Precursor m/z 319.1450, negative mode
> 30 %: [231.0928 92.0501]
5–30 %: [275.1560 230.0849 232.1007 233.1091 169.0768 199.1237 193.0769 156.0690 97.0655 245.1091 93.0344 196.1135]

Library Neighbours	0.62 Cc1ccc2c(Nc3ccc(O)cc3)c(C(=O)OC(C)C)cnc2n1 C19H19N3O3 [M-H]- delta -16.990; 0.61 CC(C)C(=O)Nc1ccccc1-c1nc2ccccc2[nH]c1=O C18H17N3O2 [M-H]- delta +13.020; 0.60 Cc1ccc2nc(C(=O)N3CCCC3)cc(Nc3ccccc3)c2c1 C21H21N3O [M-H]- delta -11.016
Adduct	[M-H]-
Formula	C20H20N2O2
Precursor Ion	C20H19N2O2-
Fragments	275.1560 C19H19N2-, 233.1091 C16H13N2-, 232.1007 C16H12N2-, 231.0928 C16H11N2-, 230.0849 C16H10N2-
Smiles	c1cnccc1-c1cc(O)c(CCCC)c(=O)n1-c1ccccc1
Name	3-butyl-1-phenyl-4-hydroxy-2(1H)-4',6-bipyridin-2-one
Instrument	Orbitrap ID-X
Collision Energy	NCE 60%
